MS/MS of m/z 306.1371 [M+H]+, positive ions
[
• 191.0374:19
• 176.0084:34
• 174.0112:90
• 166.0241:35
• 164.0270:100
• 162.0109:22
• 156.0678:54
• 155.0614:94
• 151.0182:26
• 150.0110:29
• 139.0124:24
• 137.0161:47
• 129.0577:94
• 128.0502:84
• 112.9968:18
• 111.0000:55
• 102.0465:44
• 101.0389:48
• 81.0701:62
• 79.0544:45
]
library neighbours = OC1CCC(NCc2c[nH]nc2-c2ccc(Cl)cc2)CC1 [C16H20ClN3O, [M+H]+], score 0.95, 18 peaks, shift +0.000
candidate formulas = C16H20ClN3O (+1.1 ppm), C11H20ClF4N3 (+5.4 ppm), C9H17ClFN9 (+6.1 ppm), C10H22ClF2N3O3 (-6.4 ppm); 32 CHNOPSFCl formulas within 10 ppm
formula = C16H20ClN3O
fragments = 174.0112 C10H5ClN+; 128.0502 C9H6N+; 81.0701 C6H9+
groups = alcohol, secondary amine, benzene ring, pyrazole, aryl chloride
smiles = OCC1(CNCc2c[nH]nc2-c2ccc(Cl)cc2)CCC1
instrument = Bruker timsTOF Pro 2
collision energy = 60 eV
ccs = 169.9
